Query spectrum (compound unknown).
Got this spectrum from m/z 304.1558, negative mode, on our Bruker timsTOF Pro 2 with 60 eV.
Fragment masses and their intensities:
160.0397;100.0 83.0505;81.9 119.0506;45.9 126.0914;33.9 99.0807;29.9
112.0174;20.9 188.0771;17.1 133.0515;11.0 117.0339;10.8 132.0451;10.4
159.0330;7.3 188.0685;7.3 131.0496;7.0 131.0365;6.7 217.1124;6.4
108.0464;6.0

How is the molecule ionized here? [M-H]-. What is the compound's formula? C17H23NO4. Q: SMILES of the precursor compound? COc1ccc(C2CCN(C(=O)CC(C)(C)C(=O)O)C2)cc1.
